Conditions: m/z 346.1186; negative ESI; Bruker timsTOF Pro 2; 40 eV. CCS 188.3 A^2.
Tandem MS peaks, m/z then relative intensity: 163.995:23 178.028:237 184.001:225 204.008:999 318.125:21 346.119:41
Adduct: [M-H]-
Formula: C15H17F4N3O2
Rdbe: 7
Smiles: CN1CCCN(C(=O)C(=O)Nc2ccc(F)c(C(F)(F)F)c2)CC1
